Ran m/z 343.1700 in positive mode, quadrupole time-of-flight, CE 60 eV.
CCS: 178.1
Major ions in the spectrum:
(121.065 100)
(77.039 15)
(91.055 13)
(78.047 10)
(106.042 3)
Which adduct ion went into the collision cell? [M+H]+
What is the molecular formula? C16H26N2O4S
Canonical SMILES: COCCS(=O)(=O)N1CCCN(Cc2ccc(OC)cc2)CC1
